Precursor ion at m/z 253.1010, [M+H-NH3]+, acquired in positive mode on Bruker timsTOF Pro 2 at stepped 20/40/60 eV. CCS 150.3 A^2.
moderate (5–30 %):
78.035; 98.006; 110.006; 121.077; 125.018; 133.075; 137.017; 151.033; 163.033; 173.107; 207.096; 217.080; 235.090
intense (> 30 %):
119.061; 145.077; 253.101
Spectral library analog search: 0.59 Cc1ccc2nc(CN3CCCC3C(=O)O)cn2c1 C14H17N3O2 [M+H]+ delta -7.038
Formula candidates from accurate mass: C12H16F5N (-0.1 ppm), C12H19N3O2S (+1.8 ppm), C7H14F3N7O (-3.4 ppm), C9H18ClF2N5 (-6.0 ppm); 18 CHNOPSFCl formulas within 10 ppm
Based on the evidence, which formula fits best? C12H19N3O2S
Proposed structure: CC1CCCN(c2ncccc2S(N)(=O)=O)CC1
